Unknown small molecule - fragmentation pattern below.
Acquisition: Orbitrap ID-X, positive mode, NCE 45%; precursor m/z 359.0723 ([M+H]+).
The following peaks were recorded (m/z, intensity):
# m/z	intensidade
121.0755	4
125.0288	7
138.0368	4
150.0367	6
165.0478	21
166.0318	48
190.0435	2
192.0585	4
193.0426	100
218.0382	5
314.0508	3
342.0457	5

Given [M+H]+, one obtains M = 359.0723 - 1.0073 = 358.0650 Da.
Formula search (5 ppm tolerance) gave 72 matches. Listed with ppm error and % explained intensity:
C15H11FN6O2S +0.6 ppm, 100%
C16H15N4O2PS -0.9 ppm, 100%
C17H15ClN4OS -1.4 ppm, 100%
C12H12F2N6O3S -2.6 ppm, 100%
Although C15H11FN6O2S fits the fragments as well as C17H15ClN4OS does, the formula is C17H15ClN4OS (-1.4 ppm, RDBE 12).
Explained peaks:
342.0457 C17H13ClN3OS+, loss of ammonia (H3N)
218.0382 C10H8N3OS+, loss of C7H8ClN
192.0585 C9H10N3S+, loss of C8H6ClNO
Structural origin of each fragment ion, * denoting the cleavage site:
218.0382 *C(=O)c1cnc(Nc2cc(C)ccn2)s1
192.0585 *c1cnc(Nc2cc(C)ccn2)s1
Structure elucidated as Cc1ccnc(Nc2ncc(C(=O)Nc3c(C)cccc3Cl)s2)c1; its formula is C17H15ClN4OS.
